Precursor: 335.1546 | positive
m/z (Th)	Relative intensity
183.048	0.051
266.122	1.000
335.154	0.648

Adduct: [M+H]+
Candidate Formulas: C11H25F3N4S2 (+0.1 ppm), C16H22N4O2S (+2.9 ppm), C9H23FN4O8 (-8.0 ppm), C15H21F3N2O3 (-9.3 ppm); 52 CHNOPSFCl formulas within 10 ppm
Formula: C16H22N4O2S
Groups: sulfone, tertiary amine, benzene ring, pyrrolidine
Smiles: O=S(=O)(CCCN1CCCC1Cn1cncn1)c1ccccc1
Name: 1-({1-[3-(benzenesulfonyl)propyl]pyrrolidin-2-yl}methyl)-1H-1,2,4-triazole
Instrument: Bruker timsTOF Pro 2
Collision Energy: 20 eV
Ccs: 171.9
